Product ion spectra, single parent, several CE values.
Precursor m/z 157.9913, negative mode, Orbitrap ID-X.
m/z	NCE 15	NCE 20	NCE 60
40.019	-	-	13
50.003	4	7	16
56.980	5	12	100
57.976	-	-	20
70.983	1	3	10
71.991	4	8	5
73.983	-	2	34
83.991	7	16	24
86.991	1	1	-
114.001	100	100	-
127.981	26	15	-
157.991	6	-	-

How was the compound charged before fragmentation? [M-H]-
For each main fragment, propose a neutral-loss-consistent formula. 127.981 C4H2NO2S-, 114.001 C4H4NOS-, 83.991 C3H2NS-
Composition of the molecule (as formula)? C5H5NO3S
Annotation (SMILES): C(O)c1nc(C(=O)O)cs1
